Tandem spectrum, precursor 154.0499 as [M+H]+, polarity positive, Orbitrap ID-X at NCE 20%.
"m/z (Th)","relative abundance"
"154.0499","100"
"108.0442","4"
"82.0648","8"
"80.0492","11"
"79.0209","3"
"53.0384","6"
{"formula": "C7H7NO3", "smiles": "O=C(O)c1ncc(C2CC2)o1", "name": "5-Cyclopropyloxazole-2-carboxylic acid"}
